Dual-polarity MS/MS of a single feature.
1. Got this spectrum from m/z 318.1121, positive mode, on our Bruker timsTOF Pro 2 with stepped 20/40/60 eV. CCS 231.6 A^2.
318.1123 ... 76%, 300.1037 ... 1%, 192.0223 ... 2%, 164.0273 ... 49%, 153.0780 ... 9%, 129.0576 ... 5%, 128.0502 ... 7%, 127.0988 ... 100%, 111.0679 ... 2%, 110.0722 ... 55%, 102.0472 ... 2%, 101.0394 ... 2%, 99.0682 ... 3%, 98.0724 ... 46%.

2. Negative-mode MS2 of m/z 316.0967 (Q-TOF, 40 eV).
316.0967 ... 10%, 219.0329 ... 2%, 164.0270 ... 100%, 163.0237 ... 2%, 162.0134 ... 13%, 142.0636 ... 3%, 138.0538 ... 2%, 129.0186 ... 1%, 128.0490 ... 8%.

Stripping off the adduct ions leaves 317.1048 from 318.1121 as [M+H]+, 317.1040 from 316.0967 as [M-H]-.
{"formula": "C15H16ClN5O", "fragments": "from the [M-H]- precursor, 164.0270 C9H7ClN-, 142.0636 C10H8N-, 128.0490 C9H6N-", "smiles": "O=C(Cc1c[nH]c2cc(Cl)ccc12)NCc1nnc(C)n1C"}
